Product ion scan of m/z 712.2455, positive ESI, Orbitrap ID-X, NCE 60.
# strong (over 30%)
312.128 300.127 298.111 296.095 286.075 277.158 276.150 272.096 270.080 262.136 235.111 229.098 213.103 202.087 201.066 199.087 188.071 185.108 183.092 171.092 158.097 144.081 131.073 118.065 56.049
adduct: [M+H]+
formula: C39H39Cl2N5O4
smiles: c1(C)cc(OCCCc2c3n(c4c(-c5c(C)nn(C)c5C)c(Cl)ccc24)C(C)CN(c2cn(C)c4ccc(C(=O)O)cc24)C3=O)cc(C)c1Cl
